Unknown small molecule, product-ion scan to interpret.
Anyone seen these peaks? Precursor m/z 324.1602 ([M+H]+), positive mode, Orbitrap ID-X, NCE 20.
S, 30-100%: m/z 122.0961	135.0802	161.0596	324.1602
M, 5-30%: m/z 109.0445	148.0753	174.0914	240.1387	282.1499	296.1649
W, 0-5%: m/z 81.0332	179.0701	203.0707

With [M+H]+ as the ion type, we get M = 324.1602 - 1.0073 = 323.1529.
We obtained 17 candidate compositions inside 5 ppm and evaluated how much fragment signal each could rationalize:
C13H21N7OS +0.3 ppm, 79%
C17H22FNO4 -1.1 ppm, 98%
C20H21NO3 +2.4 ppm, 98%
Parsimony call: C20H21NO3 (+2.4 ppm, RDBE 11) beats C17H22FNO4, which covers the fragments equally but needs more heteroatom kinds.
My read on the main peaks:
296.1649 C19H22NO2+, loss of carbon monoxide (CO)
282.1499 C18H20NO2+, loss of C2H2O
240.1387 C16H18NO+, loss of C4H4O2
174.0914 C11H12NO+, loss of C9H10O2
161.0596 C10H9O2+, loss of C10H13NO
148.0753 C9H10NO+, loss of C11H12O2
135.0802 C9H11O+, loss of C11H11NO2
122.0961 C8H12N+, loss of C12H10O3
81.0332 C5H5O+, loss of C15H17NO2
Explained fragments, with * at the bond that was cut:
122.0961 *N(*)c1ccc(C)cc1C
The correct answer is 1-(2,4-dimethylphenyl)-4-(4-methoxyphenyl)piperidine-2,6-dione, C20H21NO3, SMILES COc1ccc(C2CC(=O)N(c3ccc(C)cc3C)C(=O)C2)cc1.
